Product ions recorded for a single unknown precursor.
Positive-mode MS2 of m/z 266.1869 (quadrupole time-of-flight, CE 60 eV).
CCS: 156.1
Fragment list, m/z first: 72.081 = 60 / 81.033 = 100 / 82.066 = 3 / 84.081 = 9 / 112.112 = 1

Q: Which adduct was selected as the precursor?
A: [M+H]+
Q: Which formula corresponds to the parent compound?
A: C14H23N3O2
Q: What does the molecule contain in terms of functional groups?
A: tertiary amine; urea; pyrrolidine; furan
Q: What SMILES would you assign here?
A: C1CC(CN(C)CC)CN1C(=O)NCc1ccco1
Q: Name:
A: 3-{[ethyl(methyl)amino]methyl}-N-[(furan-2-yl)methyl]pyrrolidine-1-carboxamide
